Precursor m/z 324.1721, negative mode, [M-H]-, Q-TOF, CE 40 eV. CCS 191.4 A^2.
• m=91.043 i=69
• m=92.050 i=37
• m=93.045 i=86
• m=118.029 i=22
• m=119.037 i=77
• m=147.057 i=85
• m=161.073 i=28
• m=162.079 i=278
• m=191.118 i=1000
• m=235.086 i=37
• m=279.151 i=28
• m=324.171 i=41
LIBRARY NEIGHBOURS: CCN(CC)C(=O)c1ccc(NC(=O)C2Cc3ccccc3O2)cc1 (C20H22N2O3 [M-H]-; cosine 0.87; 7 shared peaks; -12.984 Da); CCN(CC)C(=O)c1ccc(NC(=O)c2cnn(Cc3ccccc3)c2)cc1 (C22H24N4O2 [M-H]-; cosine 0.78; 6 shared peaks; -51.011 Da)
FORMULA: C19H23N3O2
FRAGMENTS: 191.118 C11H15N2O-; 162.079 C9H10N2O-; 147.057 C8H7N2O-; 119.037 C7H5NO-; 91.043 C6H5N-
SMILES: C(CC(=O)Nc1ccc(C(=O)N(CC)CC)cc1)c1ccncc1
